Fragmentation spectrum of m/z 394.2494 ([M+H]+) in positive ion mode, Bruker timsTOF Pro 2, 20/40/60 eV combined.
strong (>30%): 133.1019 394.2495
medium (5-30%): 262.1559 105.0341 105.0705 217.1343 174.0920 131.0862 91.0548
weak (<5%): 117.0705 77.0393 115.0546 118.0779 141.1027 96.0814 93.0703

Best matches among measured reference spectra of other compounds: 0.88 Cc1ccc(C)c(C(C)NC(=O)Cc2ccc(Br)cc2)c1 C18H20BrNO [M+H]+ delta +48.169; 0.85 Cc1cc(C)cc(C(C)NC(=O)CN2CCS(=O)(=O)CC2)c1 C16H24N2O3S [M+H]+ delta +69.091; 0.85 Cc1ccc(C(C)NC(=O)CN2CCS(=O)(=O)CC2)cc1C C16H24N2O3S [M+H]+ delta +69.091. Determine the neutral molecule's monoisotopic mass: 393.2416. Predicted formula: C24H31N3O2. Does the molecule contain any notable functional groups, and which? amide, tertiary amine, benzene ring, piperidine. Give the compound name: N-[1-({[1-(3,4-dimethylphenyl)ethyl]carbamoyl}methyl)piperidin-4-yl]benzamide. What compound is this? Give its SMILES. Cc1ccc(C(C)NC(=O)CN2CCC(NC(=O)c3ccccc3)CC2)cc1C.
